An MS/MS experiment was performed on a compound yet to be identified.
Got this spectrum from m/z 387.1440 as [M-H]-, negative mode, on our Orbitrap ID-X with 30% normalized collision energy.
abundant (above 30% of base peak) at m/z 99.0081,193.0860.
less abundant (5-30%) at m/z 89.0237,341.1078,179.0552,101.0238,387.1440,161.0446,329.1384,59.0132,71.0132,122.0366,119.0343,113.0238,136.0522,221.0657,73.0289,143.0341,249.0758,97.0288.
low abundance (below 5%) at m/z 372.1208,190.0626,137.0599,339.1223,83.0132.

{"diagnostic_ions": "59.0132 = acetate or sugar cross-ring ion", "formula": "C21H24O7", "rdbe": "10", "np_class": "Shikimates and Phenylpropanoids / Lignans", "smiles": "COc1cc(CC2(O)C(=O)OCC2Cc2ccc(OC)c(OC)c2)ccc1O", "name": "Trachelogenin", "reported_from": "Ipomoea cairica, Trachelospermum axillare, among others"}
